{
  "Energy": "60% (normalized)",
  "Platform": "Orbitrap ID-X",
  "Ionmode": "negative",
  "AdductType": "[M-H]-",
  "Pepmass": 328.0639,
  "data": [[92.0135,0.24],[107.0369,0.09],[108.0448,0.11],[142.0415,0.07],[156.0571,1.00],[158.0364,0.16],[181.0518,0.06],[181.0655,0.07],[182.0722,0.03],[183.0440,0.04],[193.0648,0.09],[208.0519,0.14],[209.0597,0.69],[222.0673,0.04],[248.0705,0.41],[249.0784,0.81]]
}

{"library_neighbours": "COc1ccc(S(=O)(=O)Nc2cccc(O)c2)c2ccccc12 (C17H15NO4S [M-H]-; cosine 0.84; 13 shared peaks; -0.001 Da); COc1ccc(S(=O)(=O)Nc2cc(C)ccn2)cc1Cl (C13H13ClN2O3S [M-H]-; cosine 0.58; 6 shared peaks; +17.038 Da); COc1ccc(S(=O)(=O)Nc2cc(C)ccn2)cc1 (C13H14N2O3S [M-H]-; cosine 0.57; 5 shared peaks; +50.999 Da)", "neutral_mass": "329.0722", "formula": "C17H15NO4S", "precursor_ion": "C17H14NO4S-", "fragments": "156.0571 C11H8O-; 142.0415 C10H6O-; 108.0448 C6H6NO-; 107.0369 C6H5NO-", "groups": "phenol, methoxy, aniline nitrogen, sulfonamide, benzene ring", "smiles": "COc1ccc2cc(S(=O)(=O)Nc3cccc(O)c3)ccc2c1"}
